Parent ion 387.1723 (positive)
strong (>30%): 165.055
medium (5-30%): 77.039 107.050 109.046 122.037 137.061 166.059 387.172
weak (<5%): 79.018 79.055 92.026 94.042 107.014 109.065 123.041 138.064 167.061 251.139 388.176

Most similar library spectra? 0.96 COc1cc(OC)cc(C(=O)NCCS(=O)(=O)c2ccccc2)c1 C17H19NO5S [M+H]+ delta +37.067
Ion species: [M+H]+
Elemental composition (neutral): C21H23FN2O4
Diagnostic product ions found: 109.046 = fluorobenzyl, 77.039 = phenyl
Which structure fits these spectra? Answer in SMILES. COc1cc(OC)cc(C(=O)N2CCN(C(=O)Cc3cccc(F)c3)CC2)c1
Which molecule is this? 1-[4-(3,5-dimethoxybenzoyl)piperazin-1-yl]-2-(3-fluorophenyl)ethan-1-one
Instrument: Bruker timsTOF Pro 2
CE: stepped 20/40/60 eV
CCS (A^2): 192.5
